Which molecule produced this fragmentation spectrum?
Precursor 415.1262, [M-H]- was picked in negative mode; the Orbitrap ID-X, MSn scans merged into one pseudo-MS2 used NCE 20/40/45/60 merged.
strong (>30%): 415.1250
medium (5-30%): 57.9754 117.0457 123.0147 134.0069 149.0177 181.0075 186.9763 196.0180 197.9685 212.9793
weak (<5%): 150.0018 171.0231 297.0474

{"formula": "C20H24N4O2S2", "smiles": "NS(=O)(=O)c1ccc(NC(=S)N2CCN(CC=Cc3ccccc3)CC2)cc1"}
